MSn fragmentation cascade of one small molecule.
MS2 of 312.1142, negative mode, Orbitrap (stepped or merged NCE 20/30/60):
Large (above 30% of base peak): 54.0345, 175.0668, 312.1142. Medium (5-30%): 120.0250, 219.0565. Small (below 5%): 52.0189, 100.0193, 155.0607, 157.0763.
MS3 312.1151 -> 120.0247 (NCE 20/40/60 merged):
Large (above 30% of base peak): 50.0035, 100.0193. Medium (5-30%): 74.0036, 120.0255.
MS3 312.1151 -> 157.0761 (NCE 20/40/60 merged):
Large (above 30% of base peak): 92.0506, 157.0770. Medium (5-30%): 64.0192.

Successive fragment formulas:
C17H15FN3O2- -(C7H6FNO2)-> C10H9N2-
Fragmented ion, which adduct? [M-H]-
Candidate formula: C17H16FN3O2
SMILES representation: Cn1nc(-c2ccc(F)cc2)cc1C(=O)NCCc1ccoc1
